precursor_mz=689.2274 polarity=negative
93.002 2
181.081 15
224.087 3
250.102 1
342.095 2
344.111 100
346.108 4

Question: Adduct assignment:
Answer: [2M-H]-
Question: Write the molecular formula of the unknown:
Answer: C14H23N3O3S2
Question: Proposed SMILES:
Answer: CCS(=O)(=O)CCNC(=O)Nc1ncc(C2CCCCC2)s1
Question: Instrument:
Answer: Bruker timsTOF Pro 2
Question: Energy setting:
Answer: 20/40/60 eV combined
Question: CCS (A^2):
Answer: 269.4
